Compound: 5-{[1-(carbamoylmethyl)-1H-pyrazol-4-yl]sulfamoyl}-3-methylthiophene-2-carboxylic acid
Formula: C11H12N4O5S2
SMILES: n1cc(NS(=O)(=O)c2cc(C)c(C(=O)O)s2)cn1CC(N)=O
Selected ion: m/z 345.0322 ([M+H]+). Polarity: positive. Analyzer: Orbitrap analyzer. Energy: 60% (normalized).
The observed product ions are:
57.0444(0.17) / 58.0285(0.17) / 67.0287(0.20) / 68.0366(0.28) / 69.0443(0.17) / 83.0474(0.21) / 84.0553(0.12) / 85.0392(0.30) / 94.0396(1.00) / 94.9946(0.28) / 96.0552(0.13) / 111.0661(0.39) / 125.0052(0.12) / 169.0064(0.12) / 170.9566(0.47) / 188.9672(0.31)
